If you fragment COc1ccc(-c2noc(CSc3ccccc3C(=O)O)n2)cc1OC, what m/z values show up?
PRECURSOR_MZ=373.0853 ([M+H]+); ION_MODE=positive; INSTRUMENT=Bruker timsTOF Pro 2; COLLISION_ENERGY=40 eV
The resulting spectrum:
Mz 77.039 ab 10; Mz 109.011 ab 4; Mz 111.026 ab 13; Mz 121.011 ab 5; Mz 122.037 ab 10; Mz 123.027 ab 17; Mz 137.006 ab 94; Mz 137.060 ab 16; Mz 139.021 ab 40; Mz 149.006 ab 22; Mz 152.071 ab 5; Mz 153.001 ab 20; Mz 167.016 ab 74; Mz 177.066 ab 19; Mz 179.082 ab 100; Mz 191.081 ab 10
